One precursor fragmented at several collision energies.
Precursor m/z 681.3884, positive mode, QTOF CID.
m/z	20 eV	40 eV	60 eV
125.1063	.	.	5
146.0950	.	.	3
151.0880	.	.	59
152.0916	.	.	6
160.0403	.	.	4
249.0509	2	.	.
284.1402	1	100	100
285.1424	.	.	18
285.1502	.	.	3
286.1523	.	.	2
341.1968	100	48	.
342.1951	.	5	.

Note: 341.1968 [C19H25N4O2+] is the top peak at low CE, replaced by 284.1402 [C16H18N3O2+] once the energy is high.
1. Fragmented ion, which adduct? [2M+H]+
2. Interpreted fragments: 341.1968 C19H25N4O2+, 284.1402 C16H18N3O2+, 151.0880 C8H11N2O+
3. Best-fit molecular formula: C19H24N4O2
4. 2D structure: Cc1n[nH]c(C(C)C)c1C(=O)NCc1ccc(C(=O)NC2CC2)cc1
5. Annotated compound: N-{[4-(cyclopropylcarbamoyl)phenyl]methyl}-3-methyl-5-(propan-2-yl)-1H-pyrazole-4-carboxamide
